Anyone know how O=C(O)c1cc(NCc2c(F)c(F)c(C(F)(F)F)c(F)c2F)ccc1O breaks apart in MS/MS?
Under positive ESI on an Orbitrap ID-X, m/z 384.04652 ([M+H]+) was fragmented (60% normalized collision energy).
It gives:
54.03370 / 6%; 79.04148 / 15% [C5H5N+]; 107.03646 / 9% [C6H5NO+]; 125.04712 / 8% [C6H7NO2+]; 135.03154 / 15% [C7H5NO2+]; 153.04220 / 100% [C7H7NO3+]
